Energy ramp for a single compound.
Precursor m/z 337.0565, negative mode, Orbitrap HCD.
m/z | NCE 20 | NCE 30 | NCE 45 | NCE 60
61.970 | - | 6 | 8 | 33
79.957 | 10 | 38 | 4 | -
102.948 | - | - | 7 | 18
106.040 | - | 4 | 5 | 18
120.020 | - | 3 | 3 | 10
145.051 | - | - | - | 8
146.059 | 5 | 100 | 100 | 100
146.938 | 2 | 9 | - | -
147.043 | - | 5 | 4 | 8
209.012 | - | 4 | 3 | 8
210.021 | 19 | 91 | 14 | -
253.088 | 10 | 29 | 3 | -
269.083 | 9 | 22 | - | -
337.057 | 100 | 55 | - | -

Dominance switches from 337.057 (C14H11F2N4O2S-) to 146.059 (C7H6N4-) across the collision energy range.
What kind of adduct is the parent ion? [M-H]-
Identify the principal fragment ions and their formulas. 146.059 C7H6N4-, 61.970 NOS-
Which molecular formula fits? C14H12F2N4O2S
Candidate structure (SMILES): C(c1cc(F)ccc1F)S(=O)(=O)Nc1cnc2cc(C)nn2c1
